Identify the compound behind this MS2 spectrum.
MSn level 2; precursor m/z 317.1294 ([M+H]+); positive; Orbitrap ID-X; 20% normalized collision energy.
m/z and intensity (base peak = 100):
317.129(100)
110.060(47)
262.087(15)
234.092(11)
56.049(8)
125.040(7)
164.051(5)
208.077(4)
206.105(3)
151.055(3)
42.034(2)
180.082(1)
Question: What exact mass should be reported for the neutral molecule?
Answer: 316.1223
Question: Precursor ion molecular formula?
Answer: C17H18FN2O3+
Question: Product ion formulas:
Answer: 208.077 C11H11FNO2+; 164.051 C9H7FNO+; 125.040 C7H6FO+; 110.060 C6H8NO+; 56.049 C3H6N+
Question: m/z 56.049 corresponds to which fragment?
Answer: C3H6N+
Question: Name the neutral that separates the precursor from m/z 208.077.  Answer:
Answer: C6H7NO
Question: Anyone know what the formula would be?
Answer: C17H17FN2O3
Question: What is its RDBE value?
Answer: 10
Question: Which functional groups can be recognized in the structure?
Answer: amide; benzene ring; pyridine; aryl fluoride
Question: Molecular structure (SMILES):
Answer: Cc1cc(OC2CN(C(=O)COc3ccc(F)cc3)C2)ccn1
Question: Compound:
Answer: 2-(4-fluorophenoxy)-1-{3-[(2-methylpyridin-4-yl)oxy]azetidin-1-yl}ethan-1-one
